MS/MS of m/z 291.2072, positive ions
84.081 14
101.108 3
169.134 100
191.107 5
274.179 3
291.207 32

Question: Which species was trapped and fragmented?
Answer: [M+H]+
Question: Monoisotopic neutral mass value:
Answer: 290.1994
Question: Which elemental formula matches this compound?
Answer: C17H26N2O2
Question: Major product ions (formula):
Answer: 274.179 C17H24NO2+, 191.107 C12H15O2+, 169.134 C9H17N2O+, 101.108 C5H13N2+, 84.081 C5H10N+
Question: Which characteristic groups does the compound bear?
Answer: amide; primary amine; benzene ring; piperidine
Question: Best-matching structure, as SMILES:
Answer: Cc1ccc(OCCCC(=O)N2CCCC(N)C2)cc1C
Question: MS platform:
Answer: Bruker timsTOF Pro 2
Question: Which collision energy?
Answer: 20 eV
Question: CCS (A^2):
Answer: 169.8
